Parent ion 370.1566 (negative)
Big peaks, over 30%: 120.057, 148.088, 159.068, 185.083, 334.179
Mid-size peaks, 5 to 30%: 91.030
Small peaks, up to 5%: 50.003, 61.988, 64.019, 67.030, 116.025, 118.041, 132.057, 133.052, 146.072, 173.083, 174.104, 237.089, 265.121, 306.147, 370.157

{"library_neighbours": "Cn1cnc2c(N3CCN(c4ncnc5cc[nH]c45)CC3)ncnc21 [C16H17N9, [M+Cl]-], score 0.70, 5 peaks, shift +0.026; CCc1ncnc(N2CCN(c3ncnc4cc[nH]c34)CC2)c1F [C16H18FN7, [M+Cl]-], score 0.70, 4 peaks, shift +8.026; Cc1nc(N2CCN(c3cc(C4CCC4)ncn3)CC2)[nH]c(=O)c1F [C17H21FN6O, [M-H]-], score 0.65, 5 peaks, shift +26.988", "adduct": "[M+Cl]-", "neutral_mass": "335.1858", "formula": "C18H21N7", "fragments": "159.068 C8H7N4-; 148.088 C8H10N3-; 120.057 C6H6N3-", "smiles": "c1c(C2CCC2)ncnc1N1CCN(c2ncnc3cc[nH]c23)CC1", "instrument": "Orbitrap ID-X, MSn scans merged into one pseudo-MS2", "collision_energy": "stepped or merged NCE 15/20/40/60"}
